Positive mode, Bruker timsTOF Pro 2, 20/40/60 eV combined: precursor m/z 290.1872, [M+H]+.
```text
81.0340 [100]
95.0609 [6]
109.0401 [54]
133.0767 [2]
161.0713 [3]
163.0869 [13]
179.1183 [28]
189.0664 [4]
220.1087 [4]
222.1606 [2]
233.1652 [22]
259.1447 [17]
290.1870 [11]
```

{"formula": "C16H23N3O2", "groups": "amide, furan, pyrazole", "smiles": "CCC(CC)n1nc(C(=O)N(C)Cc2ccoc2)cc1C"}
